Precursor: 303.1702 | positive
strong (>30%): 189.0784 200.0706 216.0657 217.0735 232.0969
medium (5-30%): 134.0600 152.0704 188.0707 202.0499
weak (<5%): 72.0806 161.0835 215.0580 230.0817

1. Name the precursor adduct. [M+H]+
2. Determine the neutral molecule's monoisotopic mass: 302.1630
3. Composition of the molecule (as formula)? C17H22N2O3
4. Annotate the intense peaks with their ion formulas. 217.0735 C12H11NO3+; 216.0657 C12H10NO3+; 200.0706 C12H10NO2+
5. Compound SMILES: COc1ccc(OC)c2c(=O)c(CN3CCCC3)c(C)[nH]c12
6. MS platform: Orbitrap ID-X
7. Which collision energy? NCE 60%
